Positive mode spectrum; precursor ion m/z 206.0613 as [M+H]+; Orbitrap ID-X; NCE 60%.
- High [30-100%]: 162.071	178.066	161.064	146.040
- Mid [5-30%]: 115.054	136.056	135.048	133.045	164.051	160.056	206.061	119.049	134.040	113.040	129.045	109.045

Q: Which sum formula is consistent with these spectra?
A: C11H8FNO2
Q: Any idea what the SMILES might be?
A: Cc1cc(C(=O)O)c2ccc(F)cc2n1
